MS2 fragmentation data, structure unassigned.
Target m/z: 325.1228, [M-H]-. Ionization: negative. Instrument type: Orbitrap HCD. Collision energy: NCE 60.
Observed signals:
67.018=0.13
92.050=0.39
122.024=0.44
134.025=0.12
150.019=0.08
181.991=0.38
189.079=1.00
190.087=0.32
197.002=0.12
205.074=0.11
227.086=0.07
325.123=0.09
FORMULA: C15H22N2O4S
SMILES: CC(C)(C)NS(=O)(=O)c1ccc(NC(=O)C2CCCO2)cc1
